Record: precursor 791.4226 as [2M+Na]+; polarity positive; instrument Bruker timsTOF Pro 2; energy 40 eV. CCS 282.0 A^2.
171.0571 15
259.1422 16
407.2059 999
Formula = C21H28N4O3
Rdbe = 10
Smiles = c1cc(OC)ccc1-c1noc(CCC(=O)N2CCC3(CCNCC3)CC2)n1
Name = 1-{3,9-diazaspiro[5.5]undecan-3-yl}-3-[3-(4-methoxyphenyl)-1,2,4-oxadiazol-5-yl]propan-1-one
